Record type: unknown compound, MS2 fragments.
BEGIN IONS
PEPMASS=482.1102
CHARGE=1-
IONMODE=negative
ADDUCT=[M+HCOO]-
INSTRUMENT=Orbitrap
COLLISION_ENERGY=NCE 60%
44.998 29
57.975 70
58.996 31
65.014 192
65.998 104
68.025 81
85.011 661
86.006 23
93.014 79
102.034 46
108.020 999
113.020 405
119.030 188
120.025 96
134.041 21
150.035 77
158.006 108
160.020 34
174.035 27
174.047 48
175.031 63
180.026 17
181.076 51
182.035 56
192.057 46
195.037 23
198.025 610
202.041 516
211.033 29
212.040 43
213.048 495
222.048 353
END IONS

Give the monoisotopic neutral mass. 437.1122
Fragment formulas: 113.020 C6H3F2-, 108.020 C4H2N3O-, 65.014 C3HN2-
Identify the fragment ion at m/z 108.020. C4H2N3O-
Which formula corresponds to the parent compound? C22H17F2N5OS
Chemical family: Benzene and substituted derivatives / Phenylpropanes
Detected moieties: alcohol; nitrile; benzene ring; thiazole; aryl fluoride
Give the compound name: Isavuconazole
Inferred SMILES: CC(c1nc(-c2ccc(C#N)cc2)cs1)C(O)(Cn1cncn1)c1cc(F)ccc1F
